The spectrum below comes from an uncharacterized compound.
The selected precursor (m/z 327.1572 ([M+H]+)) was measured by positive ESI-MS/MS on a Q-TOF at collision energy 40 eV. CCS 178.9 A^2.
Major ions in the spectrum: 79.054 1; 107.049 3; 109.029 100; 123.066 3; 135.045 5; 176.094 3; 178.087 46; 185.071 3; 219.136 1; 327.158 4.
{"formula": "C16H18N6O2", "groups": "amide, piperazine, furan", "smiles": "Cc1nc2cncc(N3CCN(C(=O)c4ccoc4C)CC3)n2n1"}
